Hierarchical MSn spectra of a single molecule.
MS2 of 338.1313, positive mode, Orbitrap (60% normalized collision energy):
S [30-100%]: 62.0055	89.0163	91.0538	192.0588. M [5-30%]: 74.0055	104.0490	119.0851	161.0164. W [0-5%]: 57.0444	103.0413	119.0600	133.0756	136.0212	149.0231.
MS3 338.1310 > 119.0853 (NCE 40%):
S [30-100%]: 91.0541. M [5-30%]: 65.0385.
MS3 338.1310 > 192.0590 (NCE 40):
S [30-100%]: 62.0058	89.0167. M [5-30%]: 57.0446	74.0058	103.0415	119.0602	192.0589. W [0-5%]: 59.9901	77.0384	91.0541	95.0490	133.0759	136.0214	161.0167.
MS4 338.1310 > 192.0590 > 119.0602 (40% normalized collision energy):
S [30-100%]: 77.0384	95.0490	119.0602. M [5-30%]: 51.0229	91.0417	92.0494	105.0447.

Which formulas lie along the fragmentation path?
C19H20N3OS+ -(C10H9N3OS)-> C9H11+
C19H20N3OS+ -(C10H10O)-> C9H10N3S+
Ion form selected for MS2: [M+H]+. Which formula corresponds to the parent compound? C19H19N3OS. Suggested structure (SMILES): CCC(C(=O)N(C)c1nnc(-c2ccccc2)s1)c1ccccc1.
